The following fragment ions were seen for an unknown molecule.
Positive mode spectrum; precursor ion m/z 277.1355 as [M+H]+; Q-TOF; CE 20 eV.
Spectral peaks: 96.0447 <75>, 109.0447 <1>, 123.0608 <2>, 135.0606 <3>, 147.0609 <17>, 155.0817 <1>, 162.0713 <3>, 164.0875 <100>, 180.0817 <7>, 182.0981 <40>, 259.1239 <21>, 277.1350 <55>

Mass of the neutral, [M+H]+ basis: 277.1355 - 1.0073 = 276.1282 Da
Accurate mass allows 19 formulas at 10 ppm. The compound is C15H17FN2O2 (+3.0 ppm, 8 rings plus double bonds).
MS2 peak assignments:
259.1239 C15H16FN2O+, loss of water (H2O)
182.0981 C10H13FNO+, loss of C5H5NO
180.0817 C10H11FNO+, loss of C5H7NO
164.0875 C10H11FN+, loss of C5H7NO2
147.0609 C10H8F+, loss of C5H10N2O2
135.0606 C9H8F+, loss of C6H10N2O2
96.0447 C5H6NO+, loss of C10H12FNO
Solution: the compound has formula C15H17FN2O2 and SMILES Cc1oncc1CN1CC(O)CC1c1ccc(F)cc1.
Because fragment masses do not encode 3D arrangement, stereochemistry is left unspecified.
